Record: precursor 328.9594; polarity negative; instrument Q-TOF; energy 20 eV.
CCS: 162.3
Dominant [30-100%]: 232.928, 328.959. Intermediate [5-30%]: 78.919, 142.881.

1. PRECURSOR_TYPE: [M-H]-
2. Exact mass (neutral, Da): 329.9674
3. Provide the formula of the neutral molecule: C11H11BrN2O3S
4. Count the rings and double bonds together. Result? 7
5. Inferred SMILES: Cc1ccc(Br)c(S(=O)(=O)Nc2cc(C)on2)c1
6. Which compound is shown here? 2-bromo-5-methyl-N-(5-methyl-1,2-oxazol-3-yl)benzene-1-sulfonamide
